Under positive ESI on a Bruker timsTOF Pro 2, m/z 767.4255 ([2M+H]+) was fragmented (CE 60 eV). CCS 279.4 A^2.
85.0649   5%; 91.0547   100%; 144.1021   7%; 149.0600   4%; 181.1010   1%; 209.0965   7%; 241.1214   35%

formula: C23H29NO4
rdbe: 10
smiles: COc1cc(C(C)NC(=O)CC2CCCCO2)ccc1OCc1ccccc1
